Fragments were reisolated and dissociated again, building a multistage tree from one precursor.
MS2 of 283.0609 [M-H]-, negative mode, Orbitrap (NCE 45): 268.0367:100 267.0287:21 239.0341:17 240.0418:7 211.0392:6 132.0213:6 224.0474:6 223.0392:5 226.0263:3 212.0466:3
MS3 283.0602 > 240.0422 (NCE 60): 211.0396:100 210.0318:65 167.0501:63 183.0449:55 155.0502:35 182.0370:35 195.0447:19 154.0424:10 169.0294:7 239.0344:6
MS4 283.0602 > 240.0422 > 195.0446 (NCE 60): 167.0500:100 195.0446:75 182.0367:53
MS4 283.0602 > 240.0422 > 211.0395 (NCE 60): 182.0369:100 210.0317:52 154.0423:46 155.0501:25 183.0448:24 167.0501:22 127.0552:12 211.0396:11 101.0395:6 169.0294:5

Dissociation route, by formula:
C16H11O5- -(C2H3O)-> C14H8O4- -(CHO2)-> C13H7O2-
C16H11O5- -(C2H3O)-> C14H8O4- -(CHO)-> C13H7O3-
{"formula": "C16H12O5", "name": "biochanin A", "smiles": "COc1ccc(-c2coc3cc(O)cc(O)c3c2=O)cc1", "reported_from": "Trifolium pratense, Trifolium repens, Cicer arietinum, Virola surinamensis and 71 more"}
